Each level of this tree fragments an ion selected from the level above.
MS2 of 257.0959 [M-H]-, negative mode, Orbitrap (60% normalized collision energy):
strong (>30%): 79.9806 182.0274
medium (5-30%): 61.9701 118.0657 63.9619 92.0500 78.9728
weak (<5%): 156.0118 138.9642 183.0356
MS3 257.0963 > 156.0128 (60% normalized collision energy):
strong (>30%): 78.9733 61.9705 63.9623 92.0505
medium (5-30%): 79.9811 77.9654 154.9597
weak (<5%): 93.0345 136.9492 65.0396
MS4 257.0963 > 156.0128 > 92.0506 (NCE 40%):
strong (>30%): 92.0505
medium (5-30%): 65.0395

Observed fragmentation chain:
C11H17N2O3S- -(C5H11NO)-> C6H6NO2S-
Anyone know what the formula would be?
C11H18N2O3S
Write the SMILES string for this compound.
CC(O)CNC(C)c1cccc(S(N)(=O)=O)c1
